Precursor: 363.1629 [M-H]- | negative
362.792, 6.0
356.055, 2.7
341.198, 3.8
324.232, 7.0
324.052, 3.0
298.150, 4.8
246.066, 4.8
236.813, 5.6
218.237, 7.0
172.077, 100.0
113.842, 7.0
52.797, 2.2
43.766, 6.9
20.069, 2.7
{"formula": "C21H21FN4O", "fragments": "172.077 C11H10NO-", "groups": "amide; benzene ring; aryl fluoride", "smiles": "O=C(Nc1cccc(-c2n[nH]c(C)n2)c1)C1(c2cccc(F)c2)CCCC1", "instrument": "Bruker timsTOF Pro 2", "collision_energy": "60 eV", "ccs": "200.7"}
